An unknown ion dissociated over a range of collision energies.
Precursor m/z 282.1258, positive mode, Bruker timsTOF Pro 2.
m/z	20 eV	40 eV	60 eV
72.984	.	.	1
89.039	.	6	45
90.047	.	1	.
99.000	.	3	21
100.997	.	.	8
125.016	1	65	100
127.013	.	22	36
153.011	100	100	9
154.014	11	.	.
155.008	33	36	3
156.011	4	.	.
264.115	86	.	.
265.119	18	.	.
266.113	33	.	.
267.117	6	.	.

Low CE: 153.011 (C8H6ClO+) most intense. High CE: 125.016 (C7H6Cl+) most intense.
Which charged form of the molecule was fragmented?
[M+H]+
Fragmentation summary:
264.115 C15H19ClNO+; 153.011 C8H6ClO+; 125.016 C7H6Cl+; 89.039 C7H5+
Assigned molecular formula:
C15H20ClNO2
Give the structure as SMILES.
Cc1cc(Cl)cc(C(=O)N2CCCC2C(C)(C)O)c1
